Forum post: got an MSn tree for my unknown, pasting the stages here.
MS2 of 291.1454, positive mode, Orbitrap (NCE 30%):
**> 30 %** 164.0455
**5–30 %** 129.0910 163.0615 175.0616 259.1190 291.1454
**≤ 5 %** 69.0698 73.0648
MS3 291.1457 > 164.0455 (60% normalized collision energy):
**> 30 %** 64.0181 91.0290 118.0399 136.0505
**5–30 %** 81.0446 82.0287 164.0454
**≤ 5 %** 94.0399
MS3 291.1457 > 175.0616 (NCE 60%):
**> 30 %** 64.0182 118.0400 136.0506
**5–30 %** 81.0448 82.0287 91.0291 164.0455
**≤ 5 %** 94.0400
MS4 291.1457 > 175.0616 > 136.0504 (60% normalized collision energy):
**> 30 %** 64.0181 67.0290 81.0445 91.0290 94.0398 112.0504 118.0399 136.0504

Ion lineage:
C14H19N4O3+ -(C6H12O2)-> C8H7N4O+ -(C2HN)-> C6H6N3O+
What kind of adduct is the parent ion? [M+H]+. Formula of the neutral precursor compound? C14H18N4O3. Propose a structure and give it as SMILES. n1c[nH]c2c(C(=O)NCCC(C)(C)C(=O)OC)ccnc12.
